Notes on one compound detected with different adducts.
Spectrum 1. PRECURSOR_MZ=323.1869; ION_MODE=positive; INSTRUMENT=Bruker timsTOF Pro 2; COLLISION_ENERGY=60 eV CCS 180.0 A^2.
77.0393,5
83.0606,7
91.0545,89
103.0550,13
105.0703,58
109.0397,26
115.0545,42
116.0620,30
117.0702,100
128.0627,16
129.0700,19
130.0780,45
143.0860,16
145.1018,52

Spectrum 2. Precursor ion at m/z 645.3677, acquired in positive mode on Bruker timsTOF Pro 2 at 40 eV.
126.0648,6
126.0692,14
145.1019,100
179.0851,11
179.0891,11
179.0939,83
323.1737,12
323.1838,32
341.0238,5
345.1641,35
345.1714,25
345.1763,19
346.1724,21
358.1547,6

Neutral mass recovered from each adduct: 322.1796 from 323.1869 as [M+H]+; 322.1802 from 645.3677 as [2M+H]+.
Formula	C19H22N4O
Fragments	from the [M+H]+ precursor, 145.1018 C11H13+, 130.0780 C10H10+, 117.0702 C9H9+, 105.0703 C8H9+, 91.0545 C7H7+
Smiles	Cc1c(C(=O)NC2c3ccccc3CCC2C)cnn1CCC#N
